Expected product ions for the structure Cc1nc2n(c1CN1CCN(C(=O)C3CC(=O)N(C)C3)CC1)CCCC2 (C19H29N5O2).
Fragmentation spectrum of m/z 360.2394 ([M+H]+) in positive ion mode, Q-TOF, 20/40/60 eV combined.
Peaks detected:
95.061=3 = C5H7N2+
109.077=5 = C6H9N2+
121.077=3 = C7H9N2+
127.087=6 = C6H11N2O+
137.108=39 = C8H13N2+
149.108=79 = C9H13N2+
224.140=7 = C11H18N3O2+
360.240=100 = C19H30N5O2+
Ion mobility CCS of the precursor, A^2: 261.4
